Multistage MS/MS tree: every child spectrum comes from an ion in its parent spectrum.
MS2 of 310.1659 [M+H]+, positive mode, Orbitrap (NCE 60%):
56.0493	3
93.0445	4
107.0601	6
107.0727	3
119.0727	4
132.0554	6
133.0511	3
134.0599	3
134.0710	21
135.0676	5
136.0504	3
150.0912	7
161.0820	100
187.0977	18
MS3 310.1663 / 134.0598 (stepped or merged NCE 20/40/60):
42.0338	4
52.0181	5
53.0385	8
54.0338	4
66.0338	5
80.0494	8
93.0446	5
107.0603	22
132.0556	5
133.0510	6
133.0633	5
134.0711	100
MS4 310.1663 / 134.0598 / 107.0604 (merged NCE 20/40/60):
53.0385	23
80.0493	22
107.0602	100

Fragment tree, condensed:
C17H20N5O+, minus C9H12N4 gives C8H8NO+
{"formula": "C17H19N5O", "smiles": "COc1cccc(N2CCN(c3nccn4nccc34)CC2)c1"}
